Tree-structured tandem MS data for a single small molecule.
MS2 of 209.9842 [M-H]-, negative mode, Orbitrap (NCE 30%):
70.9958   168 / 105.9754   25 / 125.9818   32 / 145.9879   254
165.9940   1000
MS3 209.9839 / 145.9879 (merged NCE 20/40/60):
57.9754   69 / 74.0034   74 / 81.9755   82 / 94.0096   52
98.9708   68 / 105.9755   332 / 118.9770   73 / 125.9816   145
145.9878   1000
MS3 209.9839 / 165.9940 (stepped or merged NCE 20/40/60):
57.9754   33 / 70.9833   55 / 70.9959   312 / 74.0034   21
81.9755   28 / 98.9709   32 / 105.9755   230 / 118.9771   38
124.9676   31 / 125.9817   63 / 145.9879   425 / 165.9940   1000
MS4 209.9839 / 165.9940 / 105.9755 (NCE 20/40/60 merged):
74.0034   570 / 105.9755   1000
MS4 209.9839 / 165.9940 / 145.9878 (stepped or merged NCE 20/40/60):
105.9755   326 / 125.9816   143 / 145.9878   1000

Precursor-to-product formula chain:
C6H3F3NO2S-, minus CHFO2 gives C5H2F2NS-
C6H3F3NO2S-, minus CO2 gives C5H3F3NS-, minus F3H3 gives C5NS-
C6H3F3NO2S-, minus CO2 gives C5H3F3NS-, minus FH gives C5H2F2NS-
Q: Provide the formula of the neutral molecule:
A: C6H4F3NO2S
Q: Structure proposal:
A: O=C(O)Cc1nc(C(F)(F)F)cs1
Q: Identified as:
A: 2-[4-(trifluoromethyl)-1,3-thiazol-2-yl]acetic acid
